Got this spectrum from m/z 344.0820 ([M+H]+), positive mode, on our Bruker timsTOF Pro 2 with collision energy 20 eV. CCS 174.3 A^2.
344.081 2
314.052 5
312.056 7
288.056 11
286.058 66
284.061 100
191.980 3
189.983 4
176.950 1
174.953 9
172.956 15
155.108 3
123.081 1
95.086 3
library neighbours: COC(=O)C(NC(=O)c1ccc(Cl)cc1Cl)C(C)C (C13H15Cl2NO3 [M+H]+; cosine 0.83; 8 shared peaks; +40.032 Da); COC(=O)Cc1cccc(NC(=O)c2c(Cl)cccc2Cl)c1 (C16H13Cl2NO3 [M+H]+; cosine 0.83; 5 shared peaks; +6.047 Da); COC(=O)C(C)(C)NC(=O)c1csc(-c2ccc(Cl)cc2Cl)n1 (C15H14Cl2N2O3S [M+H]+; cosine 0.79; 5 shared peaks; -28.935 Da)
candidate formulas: C16H19Cl2NO3 (+1.5 ppm), C11H19Cl2F4NO2 (+5.3 ppm), C11H19ClFN3O4S (-6.3 ppm), C16H14N3O4P (+7.4 ppm); 93 CHNOPSFCl formulas within 10 ppm
formula: C16H19Cl2NO3
fragments: 312.056 C15H16Cl2NO2+, 284.061 C14H16Cl2NO+, 189.983 C7H6Cl2NO+, 172.956 C7H3Cl2O+
smiles: COC(=O)C1(NC(=O)c2cc(Cl)ccc2Cl)CCCCCC1
